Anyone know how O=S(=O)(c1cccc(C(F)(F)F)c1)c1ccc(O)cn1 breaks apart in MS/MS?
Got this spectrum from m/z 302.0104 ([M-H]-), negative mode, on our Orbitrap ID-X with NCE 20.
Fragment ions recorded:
major, above 30% of base peak: [302.0092]
moderate, 5-30%: [238.0473 / 210.0526]
minor, below 5%: [94.0292 / 218.0410]
